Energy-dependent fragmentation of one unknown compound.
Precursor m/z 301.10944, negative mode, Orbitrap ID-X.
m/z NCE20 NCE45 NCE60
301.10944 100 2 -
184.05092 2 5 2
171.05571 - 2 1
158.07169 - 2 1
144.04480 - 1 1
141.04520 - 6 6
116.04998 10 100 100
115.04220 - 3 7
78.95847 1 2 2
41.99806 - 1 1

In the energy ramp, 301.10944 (C18H13N4O-) starts as the base peak and 116.04998 (C8H6N-) ends as it.
ADDUCT	[M-H]-
FRAGMENTS	116.04998 C8H6N-
FORMULA	C18H14N4O
SMILES	O=C(Nc1cn[nH]c1-c1ccccc1)c1ccc2[nH]ccc2c1
